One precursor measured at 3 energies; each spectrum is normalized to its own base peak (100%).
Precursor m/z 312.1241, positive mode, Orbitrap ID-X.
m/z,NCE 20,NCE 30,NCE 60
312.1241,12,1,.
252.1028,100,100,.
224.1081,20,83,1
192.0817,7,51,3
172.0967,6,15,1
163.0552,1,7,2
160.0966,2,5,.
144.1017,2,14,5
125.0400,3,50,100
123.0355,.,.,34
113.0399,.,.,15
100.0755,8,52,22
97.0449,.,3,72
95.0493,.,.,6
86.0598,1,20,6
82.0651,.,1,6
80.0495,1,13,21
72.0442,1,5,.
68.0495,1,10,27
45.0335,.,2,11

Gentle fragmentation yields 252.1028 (C13H15FNO3+) as the main ion, while stronger fragmentation makes 125.0400 (C7H6FO+) the main ion.
1. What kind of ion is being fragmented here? [M+H]+
2. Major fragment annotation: 252.1028 C13H15FNO3+, 224.1081 C12H15FNO2+, 192.0817 C11H11FNO+, 172.0967 C8H14NO3+, 144.1017 C7H14NO2+, 125.0400 C7H6FO+, 113.0399 C6H6FO+, 100.0755 C5H10NO+
3. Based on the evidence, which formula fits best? C15H18FNO5
4. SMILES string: C(Oc1ccc(F)cc1)C(=O)N1CC(OC)CC1C(=O)OC
